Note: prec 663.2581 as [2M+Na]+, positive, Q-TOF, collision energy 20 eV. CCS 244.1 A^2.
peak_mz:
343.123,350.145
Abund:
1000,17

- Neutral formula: C17H18F2N2O2
- Precursor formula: C34H36F4N4NaO4+
